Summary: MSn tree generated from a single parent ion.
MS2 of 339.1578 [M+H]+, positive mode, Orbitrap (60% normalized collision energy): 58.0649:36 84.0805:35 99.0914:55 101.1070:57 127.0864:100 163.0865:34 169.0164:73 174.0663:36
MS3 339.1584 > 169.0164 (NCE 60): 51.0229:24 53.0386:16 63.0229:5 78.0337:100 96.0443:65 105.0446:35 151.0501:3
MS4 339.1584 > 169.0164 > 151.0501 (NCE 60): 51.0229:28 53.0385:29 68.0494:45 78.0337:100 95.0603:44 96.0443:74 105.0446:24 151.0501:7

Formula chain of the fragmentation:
C16H24ClN4O2+ -(C9H18N2O)-> C7H6ClN2O+
Q: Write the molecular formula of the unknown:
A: C16H23ClN4O2
Q: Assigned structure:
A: Clc1cncc(NC(=O)N2CCCN(C(=O)C(C)C)CC2)c1C
